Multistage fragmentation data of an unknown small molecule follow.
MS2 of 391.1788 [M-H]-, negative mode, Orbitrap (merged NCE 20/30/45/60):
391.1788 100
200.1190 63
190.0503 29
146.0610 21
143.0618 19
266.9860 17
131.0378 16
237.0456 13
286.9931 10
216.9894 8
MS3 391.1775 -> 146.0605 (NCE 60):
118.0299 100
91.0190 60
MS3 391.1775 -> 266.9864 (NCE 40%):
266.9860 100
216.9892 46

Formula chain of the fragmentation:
C22H23N4O3- -(C13H15N3O2)-> C9H8NO-
- What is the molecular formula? C22H24N4O3
- Structure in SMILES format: COc1cccc(C(=O)NCC(=O)N2CCC(c3c[nH]c4ncccc34)CC2)c1
